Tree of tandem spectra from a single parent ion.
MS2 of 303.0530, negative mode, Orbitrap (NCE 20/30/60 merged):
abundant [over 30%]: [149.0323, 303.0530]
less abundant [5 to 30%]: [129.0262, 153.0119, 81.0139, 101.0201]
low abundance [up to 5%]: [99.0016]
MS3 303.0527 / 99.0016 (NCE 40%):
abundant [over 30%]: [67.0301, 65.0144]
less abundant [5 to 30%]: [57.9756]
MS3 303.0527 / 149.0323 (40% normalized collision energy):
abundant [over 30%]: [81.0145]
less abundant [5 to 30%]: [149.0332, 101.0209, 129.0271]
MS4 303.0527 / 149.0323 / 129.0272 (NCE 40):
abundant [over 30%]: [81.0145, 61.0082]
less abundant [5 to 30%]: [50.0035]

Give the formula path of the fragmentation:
C11H10F3N4OS-, minus C8H7F3N2O gives C3H3N2S-
C11H10F3N4OS-, minus C6H6N2OS gives C5H4F3N2-, minus FH gives C5H3F2N2-
Precursor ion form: [M-H]-
Based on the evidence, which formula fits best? C11H11F3N4OS
Structure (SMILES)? Cc1cc(C(F)(F)F)nn1CCC(=O)Nc1nccs1
